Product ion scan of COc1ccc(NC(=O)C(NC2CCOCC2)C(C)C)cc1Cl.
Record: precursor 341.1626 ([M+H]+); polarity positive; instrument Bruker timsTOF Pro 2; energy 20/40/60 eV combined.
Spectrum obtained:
67.055	27	C5H7+
72.081	69	C4H10N+
84.081	25	C5H10N+
86.097	22	C5H12N+
112.112	283	C7H14N+
156.139	999	C9H18NO+
341.163	221	C17H26ClN2O3+
Ion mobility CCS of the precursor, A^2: 189.8
